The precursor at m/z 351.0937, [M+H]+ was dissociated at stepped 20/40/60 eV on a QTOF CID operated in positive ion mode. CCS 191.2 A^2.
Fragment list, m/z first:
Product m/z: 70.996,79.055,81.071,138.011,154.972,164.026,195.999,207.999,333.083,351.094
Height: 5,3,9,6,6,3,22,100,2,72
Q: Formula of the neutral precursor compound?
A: C17H19ClN2O2S
Q: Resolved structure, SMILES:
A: O=C(NCc1cnc(-c2ccc(Cl)cc2)s1)C1CCC(O)CC1
